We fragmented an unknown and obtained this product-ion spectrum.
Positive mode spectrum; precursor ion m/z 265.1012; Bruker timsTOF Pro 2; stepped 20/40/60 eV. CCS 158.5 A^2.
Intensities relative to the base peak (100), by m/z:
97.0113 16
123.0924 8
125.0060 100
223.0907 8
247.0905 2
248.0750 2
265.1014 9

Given [M+H]+, one obtains M = 265.1012 - 1.0073 = 264.0939 Da.
For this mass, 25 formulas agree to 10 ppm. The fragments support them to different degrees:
C10H17FN2O3S -1.8 ppm, 91%
C13H16N2O2S +2.6 ppm, 100%
C11H21O3PS -3.7 ppm, 85%
C8H17ClN6S +5.8 ppm, 24%
Most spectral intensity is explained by C13H16N2O2S; it sits at +2.6 ppm with RDBE 7.
MS2 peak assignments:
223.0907 C11H15N2OS+, loss of C2H2O
125.0060 C6H5OS+, loss of C7H12N2O
123.0924 C7H11N2+, loss of C6H6O2S
97.0113 C5H5S+, loss of C8H12N2O2
The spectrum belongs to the C13H16N2O2S compound Cc1cscc1C(=O)N1C2CCC1CC(=O)NC2.
